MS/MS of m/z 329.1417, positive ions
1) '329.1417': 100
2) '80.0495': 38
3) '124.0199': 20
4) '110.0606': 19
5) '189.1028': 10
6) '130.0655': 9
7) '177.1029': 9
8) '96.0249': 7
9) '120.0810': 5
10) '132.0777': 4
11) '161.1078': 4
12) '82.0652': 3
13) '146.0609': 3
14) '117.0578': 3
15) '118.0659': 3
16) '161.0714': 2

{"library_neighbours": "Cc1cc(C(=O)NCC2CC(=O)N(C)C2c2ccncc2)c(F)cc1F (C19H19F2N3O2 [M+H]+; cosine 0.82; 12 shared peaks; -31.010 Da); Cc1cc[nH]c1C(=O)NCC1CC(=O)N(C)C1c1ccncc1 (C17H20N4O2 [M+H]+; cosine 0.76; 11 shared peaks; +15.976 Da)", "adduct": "[M+H]+", "neutral_mass": "328.1336", "candidate_formulas": "C17H17FN4O2 (+2.6 ppm), C9H21FN6O4S (+4.6 ppm), C20H16N4O (+6.1 ppm), C14H21FN4O2S (-7.6 ppm), C14H27ClFO3P (-8.0 ppm); 51 CHNOPSFCl formulas within 10 ppm", "formula": "C17H17FN4O2", "fragments": "189.1028 C11H13N2O+, 130.0655 C9H8N+, 124.0199 C6H3FNO+, 96.0249 C5H3FN+, 80.0495 C5H6N+", "smiles": "c1(C(=O)NCC2CC(=O)N(C)C2c2ccncc2)ccncc1F", "instrument": "Bruker timsTOF Pro 2", "collision_energy": "stepped 20/40/60 eV", "ccs": "183.8"}
